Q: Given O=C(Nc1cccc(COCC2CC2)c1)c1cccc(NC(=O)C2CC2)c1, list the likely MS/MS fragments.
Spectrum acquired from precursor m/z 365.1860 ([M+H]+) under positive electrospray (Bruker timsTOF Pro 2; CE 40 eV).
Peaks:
	(225.1028, 1.00)
	(188.0710, 0.38)
	(132.0448, 0.32)
	(207.0927, 0.18)
	(160.0758, 0.12)
	(293.1271, 0.11)
	(69.0335, 0.11)
	(223.0873, 0.11)
	(292.1212, 0.11)
	(208.0757, 0.10)
	(224.0936, 0.09)
	(275.1180, 0.07)
	(210.0791, 0.06)
	(120.0445, 0.04)
	(196.0764, 0.04)
	(251.0820, 0.03)
	(180.0811, 0.03)
	(237.0993, 0.03)
	(233.0719, 0.03)
	(265.1335, 0.03)
Ion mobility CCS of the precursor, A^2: 196.7
